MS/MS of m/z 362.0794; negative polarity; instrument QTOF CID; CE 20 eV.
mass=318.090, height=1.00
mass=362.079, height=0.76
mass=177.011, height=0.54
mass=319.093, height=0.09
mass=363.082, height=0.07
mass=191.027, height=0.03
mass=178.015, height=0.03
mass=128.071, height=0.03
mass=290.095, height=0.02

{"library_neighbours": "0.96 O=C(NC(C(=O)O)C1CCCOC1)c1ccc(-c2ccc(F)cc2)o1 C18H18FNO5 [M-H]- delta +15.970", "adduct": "[M-H]-", "neutral_mass": "363.0874", "formula": "C18H18ClNO5", "neutral_losses": "CO2 (carbon dioxide) to 318.090", "groups": "carboxylic acid, amide, benzene ring, furan, aryl chloride", "smiles": "Clc1ccccc1-c1ccc(C(=O)N(CC(=O)O)C2CCOCC2)o1"}
